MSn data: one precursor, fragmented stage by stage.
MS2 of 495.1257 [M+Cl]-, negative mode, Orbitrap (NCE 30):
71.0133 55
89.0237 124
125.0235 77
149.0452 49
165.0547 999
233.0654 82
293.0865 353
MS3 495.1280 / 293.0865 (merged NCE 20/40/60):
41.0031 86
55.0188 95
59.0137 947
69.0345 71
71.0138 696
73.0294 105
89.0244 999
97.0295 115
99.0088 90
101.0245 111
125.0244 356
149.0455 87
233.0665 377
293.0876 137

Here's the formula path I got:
C20H28ClO12-, minus C9H11ClO3 gives C11H17O9-
FORMULA: C20H28O12
NP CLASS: Polyketides; Phloroglucinols
SMILES: OC1C(COC2OCC(O)(CO)C2O)OC(Oc2cc(OC)ccc2C(C)=O)C(O)C1O
NAME: Apiopaeonoside
REPORTED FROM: Paeonia suffruticosa
